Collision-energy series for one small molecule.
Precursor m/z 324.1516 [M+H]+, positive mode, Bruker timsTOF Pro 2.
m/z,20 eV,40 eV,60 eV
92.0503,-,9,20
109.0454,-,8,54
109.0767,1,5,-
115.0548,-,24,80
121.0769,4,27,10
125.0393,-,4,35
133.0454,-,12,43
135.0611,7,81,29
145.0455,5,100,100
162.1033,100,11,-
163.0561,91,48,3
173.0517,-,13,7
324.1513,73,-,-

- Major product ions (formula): 163.0561 C10H8FO+, 145.0455 C10H6F+, 135.0611 C9H8F+, 133.0454 C9H6F+, 115.0548 C9H7+, 109.0454 C7H6F+
- What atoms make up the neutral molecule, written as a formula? C19H18FN3O
- Proposed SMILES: N#CCCN(Cc1ccccn1)C(=O)C1CC1c1cccc(F)c1
